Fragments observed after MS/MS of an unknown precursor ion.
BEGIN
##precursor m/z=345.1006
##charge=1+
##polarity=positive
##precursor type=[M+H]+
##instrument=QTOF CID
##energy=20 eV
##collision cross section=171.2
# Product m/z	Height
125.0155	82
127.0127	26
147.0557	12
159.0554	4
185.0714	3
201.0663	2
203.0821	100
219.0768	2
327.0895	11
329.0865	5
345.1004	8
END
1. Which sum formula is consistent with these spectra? C18H17ClN2O3
2. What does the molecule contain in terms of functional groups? alcohol; benzene ring; aryl chloride
3. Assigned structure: O=c1c2ccccc2cnn1CC(O)COCc1ccccc1Cl
4. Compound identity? 2-{3-[(2-chlorophenyl)methoxy]-2-hydroxypropyl}-1,2-dihydrophthalazin-1-one
